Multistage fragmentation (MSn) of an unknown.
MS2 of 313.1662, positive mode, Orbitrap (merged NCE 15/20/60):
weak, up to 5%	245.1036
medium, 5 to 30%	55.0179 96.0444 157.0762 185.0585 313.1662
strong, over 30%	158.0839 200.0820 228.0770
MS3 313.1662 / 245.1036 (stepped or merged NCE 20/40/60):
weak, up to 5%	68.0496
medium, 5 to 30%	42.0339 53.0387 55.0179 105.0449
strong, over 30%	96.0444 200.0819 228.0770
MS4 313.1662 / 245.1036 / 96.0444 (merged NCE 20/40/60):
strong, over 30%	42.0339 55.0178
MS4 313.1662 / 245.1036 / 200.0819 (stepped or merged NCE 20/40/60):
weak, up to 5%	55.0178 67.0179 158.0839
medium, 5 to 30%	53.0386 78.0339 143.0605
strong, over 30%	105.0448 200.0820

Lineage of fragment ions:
C17H21N4O2+, minus C5H8 gives C12H13N4O2+, minus C7H7N3O gives C5H6NO+
C17H21N4O2+, minus C5H8 gives C12H13N4O2+, minus CH3NO gives C11H10N3O+
adduct	[M+H]+
formula	C17H20N4O2
smiles	Cc1nc(-c2cccnc2)[nH]c(=O)c1CC(=O)NC(C)C1CC1
